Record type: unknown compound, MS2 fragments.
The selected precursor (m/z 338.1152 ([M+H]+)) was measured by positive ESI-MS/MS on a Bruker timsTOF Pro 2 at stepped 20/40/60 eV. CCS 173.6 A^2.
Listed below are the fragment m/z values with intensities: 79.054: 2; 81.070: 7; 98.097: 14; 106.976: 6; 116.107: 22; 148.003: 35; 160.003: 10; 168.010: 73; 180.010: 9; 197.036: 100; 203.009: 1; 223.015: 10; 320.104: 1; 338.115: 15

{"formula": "C13H18F3N3O2S", "smiles": "O=C(NCCc1nc(C(F)(F)F)cs1)NC1CCCCC1O"}
